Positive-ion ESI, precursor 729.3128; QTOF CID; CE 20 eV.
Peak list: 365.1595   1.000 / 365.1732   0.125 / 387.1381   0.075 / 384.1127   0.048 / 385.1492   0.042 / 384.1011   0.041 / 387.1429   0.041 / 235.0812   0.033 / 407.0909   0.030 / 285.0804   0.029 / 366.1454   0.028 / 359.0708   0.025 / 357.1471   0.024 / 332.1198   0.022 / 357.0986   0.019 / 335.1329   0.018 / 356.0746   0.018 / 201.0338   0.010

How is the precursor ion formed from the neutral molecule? [2M+H]+. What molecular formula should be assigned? C20H20N4O3. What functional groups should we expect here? amide, benzene ring, pyridine, pyrimidine. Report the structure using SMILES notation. Cc1cc(C(=O)N(C)C2CCc3ccccc3C2)nc2nc(O)[nH]c(=O)c12.
